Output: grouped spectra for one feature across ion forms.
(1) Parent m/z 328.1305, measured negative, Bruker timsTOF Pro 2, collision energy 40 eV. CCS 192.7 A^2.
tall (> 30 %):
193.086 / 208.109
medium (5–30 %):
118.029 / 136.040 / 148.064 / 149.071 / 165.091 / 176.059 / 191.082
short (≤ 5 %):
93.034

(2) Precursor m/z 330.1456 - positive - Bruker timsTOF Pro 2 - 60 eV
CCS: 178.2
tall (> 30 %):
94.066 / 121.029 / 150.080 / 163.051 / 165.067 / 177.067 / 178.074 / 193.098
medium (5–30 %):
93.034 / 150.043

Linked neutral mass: 329.1378 from 328.1305 as [M-H]-; 329.1383 from 330.1456 as [M+H]+
FORMULA: C17H19N3O4
FRAGMENTS: from the [M+H]+ precursor, 193.098 C10H13N2O2+, 177.067 C9H9N2O2+, 165.067 C8H9N2O2+, 163.051 C8H7N2O2+, 121.029 C7H5O2+
SMILES: COc1cnc(C2(NC(=O)c3ccccc3O)CCCC2)[nH]c1=O
